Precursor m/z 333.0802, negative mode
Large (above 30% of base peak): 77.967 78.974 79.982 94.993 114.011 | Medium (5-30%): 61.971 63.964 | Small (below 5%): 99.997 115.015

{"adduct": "[M-H]-", "formula": "C12H19ClN4O3S", "groups": "amide, sulfonamide, piperidine, aryl chloride", "smiles": "Cn1cc(Cl)cc1C(=O)N1CCCCC1CNS(N)(=O)=O", "name": "N-{[1-(4-chloro-1-methyl-1H-pyrrole-2-carbonyl)piperidin-2-yl]methyl}aminosulfonamide", "instrument": "Bruker timsTOF Pro 2", "collision_energy": "60 eV"}
